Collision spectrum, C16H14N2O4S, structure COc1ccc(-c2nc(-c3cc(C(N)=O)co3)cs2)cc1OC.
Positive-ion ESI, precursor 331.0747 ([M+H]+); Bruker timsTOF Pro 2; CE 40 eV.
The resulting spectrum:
# Product m/z;RelativeIntensity;ion
97.011;90;
122.990;190;
243.035;96;C13H9NO2S+
244.042;146;C13H10NO2S+
258.053;156;
270.022;160;C14H8NO3S+
270.046;135;C14H10N2O2S+
271.029;86;C14H9NO3S+
272.038;222;C14H10NO3S+
287.049;261;C14H11N2O3S+
298.017;124;C15H8NO4S+
315.044;999;C15H11N2O4S+
331.074;155;C16H15N2O4S+
CCS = 180.5
